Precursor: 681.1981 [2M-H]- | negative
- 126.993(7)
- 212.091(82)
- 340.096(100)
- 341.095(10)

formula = C16H20ClNO5
smiles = O=C(O)CN(C(=O)CCOc1ccccc1Cl)C1CCOCC1
instrument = Bruker timsTOF Pro 2
collision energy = 20 eV
ccs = 256.2
